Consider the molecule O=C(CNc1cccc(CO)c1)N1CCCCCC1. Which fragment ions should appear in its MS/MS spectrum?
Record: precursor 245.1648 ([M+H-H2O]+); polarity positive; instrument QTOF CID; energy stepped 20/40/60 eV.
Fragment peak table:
TALL (> 30 %)	90.0468, 98.0970, 119.0735, 120.0817
MEDIUM (5–30 %)	79.0545, 89.0388, 91.0545, 245.1658
